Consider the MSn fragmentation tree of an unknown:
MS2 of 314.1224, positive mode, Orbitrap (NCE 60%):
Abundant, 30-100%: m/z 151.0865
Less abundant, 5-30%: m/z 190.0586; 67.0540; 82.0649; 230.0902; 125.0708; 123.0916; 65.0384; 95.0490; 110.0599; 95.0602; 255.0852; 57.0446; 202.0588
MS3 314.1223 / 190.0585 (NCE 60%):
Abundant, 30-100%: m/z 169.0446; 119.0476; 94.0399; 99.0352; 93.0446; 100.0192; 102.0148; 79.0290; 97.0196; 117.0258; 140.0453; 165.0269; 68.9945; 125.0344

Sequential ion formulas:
C13H15F3N5O+, minus C6H8N2O gives C7H7F3N3+
- How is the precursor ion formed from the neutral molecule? [M+H]+
- Neutral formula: C13H14F3N5O
- In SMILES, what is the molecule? Cc1nnc(C2CCCN(c3nccc(C(F)(F)F)n3)C2)o1
- Chemical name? 2-[3-(5-methyl-1,3,4-oxadiazol-2-yl)piperidin-1-yl]-4-(trifluoromethyl)pyrimidine
